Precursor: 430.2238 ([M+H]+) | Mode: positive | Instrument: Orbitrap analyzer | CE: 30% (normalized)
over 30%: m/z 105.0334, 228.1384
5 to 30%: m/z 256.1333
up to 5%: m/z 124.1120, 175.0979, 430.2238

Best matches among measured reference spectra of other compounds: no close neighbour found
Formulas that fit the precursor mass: C25H27N5O2 (+0.1 ppm), C14H32FN7O5S (-1.0 ppm), C19H32ClF4N3O (-1.1 ppm), C14H29F6N5O3 (-2.2 ppm), C20H35F4NS2 (+4.2 ppm); 47 CHNOPSFCl formulas within 5 ppm
Provide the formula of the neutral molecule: C25H27N5O2
Which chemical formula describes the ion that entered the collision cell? C25H28N5O2+
Assigned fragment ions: 256.1333 C16H18NO2+; 228.1384 C15H18NO+; 105.0334 C7H5O+
Give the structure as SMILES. Cn1cnnc1-c1cccc(NC(=O)C2CC3CCCCC3N2C(=O)c2ccccc2)c1
